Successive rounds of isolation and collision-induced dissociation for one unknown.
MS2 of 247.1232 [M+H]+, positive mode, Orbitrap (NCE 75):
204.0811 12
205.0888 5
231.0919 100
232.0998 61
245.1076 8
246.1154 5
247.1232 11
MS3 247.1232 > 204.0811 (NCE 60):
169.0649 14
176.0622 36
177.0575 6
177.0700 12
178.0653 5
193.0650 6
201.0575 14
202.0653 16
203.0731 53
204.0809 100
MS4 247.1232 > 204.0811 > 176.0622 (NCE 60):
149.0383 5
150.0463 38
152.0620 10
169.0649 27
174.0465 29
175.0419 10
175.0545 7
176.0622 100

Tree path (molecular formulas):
C17H15N2+ -(C2H5N)-> C15H10N+ -(CH2N)-> C14H8+
Q: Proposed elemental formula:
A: C17H14N2
Q: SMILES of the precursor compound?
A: Cc1c2ccncc2c(C)c2c1[nH]c1ccccc12
Q: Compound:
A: ellipticine
Q: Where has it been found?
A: Ochrosia elliptica, Neisosperma acuminatum, Strychnos dinklagei, Ochrosia moorei and others
